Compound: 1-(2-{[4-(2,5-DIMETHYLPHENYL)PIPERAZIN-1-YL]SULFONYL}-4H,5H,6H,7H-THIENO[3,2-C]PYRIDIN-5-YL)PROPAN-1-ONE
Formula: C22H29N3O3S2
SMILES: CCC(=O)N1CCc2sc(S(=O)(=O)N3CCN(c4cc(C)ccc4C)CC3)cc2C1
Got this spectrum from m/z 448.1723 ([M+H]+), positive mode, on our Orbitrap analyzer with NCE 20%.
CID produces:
peak 148.111 I=0.07 (C10H14N+), peak 189.138 I=0.09 (C12H17N2+), peak 190.146 I=0.14 (C12H18N2+), peak 448.172 I=1.00 (C22H30N3O3S2+)
